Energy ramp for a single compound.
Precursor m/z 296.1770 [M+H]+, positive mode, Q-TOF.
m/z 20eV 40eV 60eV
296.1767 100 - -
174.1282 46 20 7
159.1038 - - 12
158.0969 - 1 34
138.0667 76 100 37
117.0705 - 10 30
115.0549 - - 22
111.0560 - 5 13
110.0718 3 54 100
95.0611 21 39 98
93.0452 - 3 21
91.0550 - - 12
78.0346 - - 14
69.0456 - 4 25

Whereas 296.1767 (C18H22N3O+) is the most intense fragment under gentle conditions, 110.0718 (C5H8N3+) prevails under harsh ones.
Which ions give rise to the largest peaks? 174.1282 C12H16N+; 158.0969 C11H12N+; 138.0667 C6H8N3O+; 117.0705 C9H9+; 115.0549 C9H7+; 110.0718 C5H8N3+; 95.0611 C5H7N2+; 93.0452 C5H5N2+. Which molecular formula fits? C18H21N3O. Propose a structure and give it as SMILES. Cc1nccc(C(=O)NC2CCc3ccc(C(C)C)cc32)n1. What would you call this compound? 2-methyl-N-[6-(propan-2-yl)-2,3-dihydro-1H-inden-1-yl]pyrimidine-4-carboxamide.
